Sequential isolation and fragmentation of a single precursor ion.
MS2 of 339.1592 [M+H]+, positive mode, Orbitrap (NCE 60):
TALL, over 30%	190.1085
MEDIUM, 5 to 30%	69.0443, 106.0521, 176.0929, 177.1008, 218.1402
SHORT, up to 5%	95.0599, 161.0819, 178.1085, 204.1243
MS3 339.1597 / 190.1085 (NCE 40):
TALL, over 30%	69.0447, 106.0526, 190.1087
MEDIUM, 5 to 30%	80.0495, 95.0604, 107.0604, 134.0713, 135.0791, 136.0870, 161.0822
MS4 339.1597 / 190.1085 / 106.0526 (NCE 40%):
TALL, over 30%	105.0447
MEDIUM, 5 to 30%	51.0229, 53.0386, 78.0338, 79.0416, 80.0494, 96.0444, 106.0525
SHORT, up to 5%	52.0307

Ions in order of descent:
C14H23N6O2S+, minus C5H11NO2S gives C9H12N5+
formula	C14H22N6O2S
smiles	Cn1c(-c2cccn2C)nnc1N1CCN(S(=O)(=O)CC)CC1
